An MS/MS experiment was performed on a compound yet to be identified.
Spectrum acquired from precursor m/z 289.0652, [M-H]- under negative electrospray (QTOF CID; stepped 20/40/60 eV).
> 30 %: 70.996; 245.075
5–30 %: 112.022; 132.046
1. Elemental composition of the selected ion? C14H13N2O3S-
2. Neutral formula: C14H14N2O3S
3. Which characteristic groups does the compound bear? carboxylic acid, amide, benzene ring, thiazole
4. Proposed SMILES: Cc1nc(C)c(C(=O)Nc2cccc(CC(=O)O)c2)s1
